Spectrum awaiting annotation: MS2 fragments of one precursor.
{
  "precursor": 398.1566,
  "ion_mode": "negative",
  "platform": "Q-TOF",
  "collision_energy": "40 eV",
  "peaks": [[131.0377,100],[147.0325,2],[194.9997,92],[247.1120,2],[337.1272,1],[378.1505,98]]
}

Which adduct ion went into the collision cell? [M-H]-. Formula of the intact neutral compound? C18H26FN3O4S. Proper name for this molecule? N-(5-{[2-(4-aminooxan-2-yl)piperidin-1-yl]sulfonyl}-2-fluorophenyl)acetamide. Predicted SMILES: CC(=O)Nc1cc(S(=O)(=O)N2CCCCC2C2CC(N)CCO2)ccc1F.
